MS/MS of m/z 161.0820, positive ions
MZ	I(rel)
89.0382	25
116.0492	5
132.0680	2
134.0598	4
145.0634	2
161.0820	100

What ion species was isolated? [M+H]+. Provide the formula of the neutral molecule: C8H8N4. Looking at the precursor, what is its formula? C8H9N4+. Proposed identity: hydralazine. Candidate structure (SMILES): NNc1nncc2ccccc12. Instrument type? Orbitrap ID-X. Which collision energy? NCE 20%.
